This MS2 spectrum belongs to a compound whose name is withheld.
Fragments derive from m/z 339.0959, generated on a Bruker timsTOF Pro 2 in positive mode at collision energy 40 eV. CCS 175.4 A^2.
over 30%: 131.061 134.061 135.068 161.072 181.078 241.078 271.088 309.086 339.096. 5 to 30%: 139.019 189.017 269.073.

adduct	[M+H]+
fragments	309.086 C15H12F3N2O2+, 139.019 C7H4FO2+, 135.068 C8H9NO+
neutral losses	CH2O (formaldehyde) to 309.086
formula	C16H13F3N2O3
groups	amide; benzene ring; pyridine; aryl fluoride
smiles	O=C(Nc1cnc2c(c1)COCC2)c1c(F)cccc1OC(F)F
